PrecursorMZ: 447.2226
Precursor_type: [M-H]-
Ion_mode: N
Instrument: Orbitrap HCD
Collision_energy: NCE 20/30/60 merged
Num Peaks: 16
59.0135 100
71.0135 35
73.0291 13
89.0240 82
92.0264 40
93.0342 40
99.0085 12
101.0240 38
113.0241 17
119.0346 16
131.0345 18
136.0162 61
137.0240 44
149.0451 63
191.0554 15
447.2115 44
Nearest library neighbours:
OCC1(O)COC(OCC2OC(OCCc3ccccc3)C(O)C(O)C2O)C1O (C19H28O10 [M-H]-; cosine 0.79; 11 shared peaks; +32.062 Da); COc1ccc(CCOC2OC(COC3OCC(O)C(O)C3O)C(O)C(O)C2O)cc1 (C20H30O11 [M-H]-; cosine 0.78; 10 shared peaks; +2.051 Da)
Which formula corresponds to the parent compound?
C21H36O10
Ion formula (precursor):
C21H35O10-
Product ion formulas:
149.0451 C5H9O5-, 137.0240 C7H5O3-, 136.0162 C7H4O3-, 89.0240 C3H5O3-, 59.0135 C2H3O2-
Pathway/superclass/class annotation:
Terpenoids; Monoterpenoids
Structure, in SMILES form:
CC(C)=CCCC(C)=CCOC1OC(COC2OCC(O)(CO)C2O)C(O)C(O)C1O
Source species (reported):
Hypoxis obtusa, Hypoxis acuminata
